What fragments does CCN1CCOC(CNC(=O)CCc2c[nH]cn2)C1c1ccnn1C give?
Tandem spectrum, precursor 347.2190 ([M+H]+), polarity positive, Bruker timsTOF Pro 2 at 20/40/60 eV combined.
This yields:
72.080/4 81.045/38 95.061/23 98.061/3 100.076/3 123.056/100 125.071/21 126.092/24 152.082/13 180.113/5 196.145/15 208.144/8 225.172/16 251.150/6 276.145/5 347.220/64
